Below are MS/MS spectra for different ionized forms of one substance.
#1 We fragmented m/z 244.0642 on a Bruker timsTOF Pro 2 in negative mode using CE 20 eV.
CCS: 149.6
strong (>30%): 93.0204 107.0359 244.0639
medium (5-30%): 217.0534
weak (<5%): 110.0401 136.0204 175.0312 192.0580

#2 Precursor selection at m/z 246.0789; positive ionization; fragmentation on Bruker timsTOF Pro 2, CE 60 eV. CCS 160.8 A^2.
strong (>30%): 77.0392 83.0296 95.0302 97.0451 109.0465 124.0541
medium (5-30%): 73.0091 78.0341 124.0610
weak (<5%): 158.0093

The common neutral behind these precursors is 245.0715 from 244.0642 as [M-H]-; 245.0716 from 246.0789 as [M+H]+.
Formula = C11H8FN5O
Fragments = from the [M-H]- precursor, 217.0534 C10H6FN4O-, 107.0359 C4H3N4-, 93.0204 C3HN4-
Smiles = N#Cc1nncn1CC(=O)Nc1ccc(F)cc1
